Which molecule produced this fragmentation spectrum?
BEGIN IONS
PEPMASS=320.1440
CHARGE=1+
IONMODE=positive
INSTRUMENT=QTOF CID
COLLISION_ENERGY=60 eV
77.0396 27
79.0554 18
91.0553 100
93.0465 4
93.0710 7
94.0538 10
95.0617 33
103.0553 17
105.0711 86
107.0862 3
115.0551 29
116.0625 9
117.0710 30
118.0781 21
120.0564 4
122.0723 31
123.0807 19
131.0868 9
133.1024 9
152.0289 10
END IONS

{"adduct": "[M+H]+", "formula": "C16H21N3O2S", "smiles": "Cc1ccnc(CNS(=O)(=O)c2ccc(C(C)(C)C)cc2)n1", "name": "4-tert-butyl-N-[(4-methylpyrimidin-2-yl)methyl]benzene-1-sulfonamide"}
